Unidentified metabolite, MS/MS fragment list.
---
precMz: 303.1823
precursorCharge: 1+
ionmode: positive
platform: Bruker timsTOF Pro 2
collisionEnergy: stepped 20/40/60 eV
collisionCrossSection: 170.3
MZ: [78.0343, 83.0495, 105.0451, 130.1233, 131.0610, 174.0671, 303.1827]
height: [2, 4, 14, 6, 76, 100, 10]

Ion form [M+H]+; neutral M computed as 303.1823 - 1.0073 = 302.1750.
We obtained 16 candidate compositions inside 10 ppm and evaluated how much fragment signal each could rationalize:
C16H22N4O2 +2.5 ppm, 100%
C14H27N2O3P -3.0 ppm, 56%
C11H23ClN8 +5.3 ppm, 56%
Highest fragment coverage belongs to C16H22N4O2, which deviates by +2.5 ppm and has RDBE 8.
Fragments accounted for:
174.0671 C9H8N3O+, loss of C7H15NO
131.0610 C8H7N2+, loss of C8H16N2O2
130.1233 C7H16NO+, loss of C9H7N3O
83.0495 C5H7O+, loss of C11H16N4O
Fragmentation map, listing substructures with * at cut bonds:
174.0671 *C(=O)NCc1cn2ccccc2n1
131.0610 *Cc1cn2ccccc2n1
130.1233 *N(CC)CC1CCOC1
83.0495 *CC1CCOC1
It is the C16H22N4O2 compound drawn as CCN(CC1CCOC1)C(=O)NCc1cn2ccccc2n1.
